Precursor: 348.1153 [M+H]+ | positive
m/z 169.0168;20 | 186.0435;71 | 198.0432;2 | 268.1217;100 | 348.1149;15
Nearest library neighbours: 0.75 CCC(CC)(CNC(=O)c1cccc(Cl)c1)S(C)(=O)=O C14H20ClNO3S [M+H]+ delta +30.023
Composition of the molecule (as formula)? C14H22ClN3O3S
Write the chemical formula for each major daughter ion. 268.1217 C13H19ClN3O+; 186.0435 C7H9ClN3O+; 169.0168 C7H6ClN2O+
Loss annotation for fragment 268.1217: CH4O2S
Substructure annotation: amide; sulfone; pyrazole; aryl chloride
Compound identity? 4-chloro-3-cyclopropyl-N-(2-ethyl-2-methanesulfonylbutyl)-1H-pyrazole-5-carboxamide
Identify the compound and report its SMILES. CCC(CC)(CNC(=O)c1[nH]nc(C2CC2)c1Cl)S(C)(=O)=O
Instrument: Bruker timsTOF Pro 2
CE: 20 eV
CCS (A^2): 178.6
